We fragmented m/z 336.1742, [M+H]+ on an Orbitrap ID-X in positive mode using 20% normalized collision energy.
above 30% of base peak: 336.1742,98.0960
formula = C17H25N3O2S
precursor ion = C17H26N3O2S+
class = Indoles
smiles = CNS(=O)(=O)CCc1ccc2[nH]cc(C3CCN(C)CC3)c2c1
name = naratriptan
